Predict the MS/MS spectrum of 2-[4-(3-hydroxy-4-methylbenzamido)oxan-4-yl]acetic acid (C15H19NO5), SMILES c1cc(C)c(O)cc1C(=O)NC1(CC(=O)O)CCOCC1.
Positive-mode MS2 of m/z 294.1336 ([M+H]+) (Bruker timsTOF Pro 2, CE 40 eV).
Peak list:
**high** 107.050 [C7H7O+]; 135.044 [C8H7O2+]
**mid** 77.039 [C6H5+]; 79.055 [C6H7+]; 91.055 [C7H7+]; 109.065 [C7H9O+]; 152.071 [C8H10NO2+]
**low** 71.050 [C4H7O+]; 100.076 [C5H10NO+]; 125.060 [C7H9O2+]
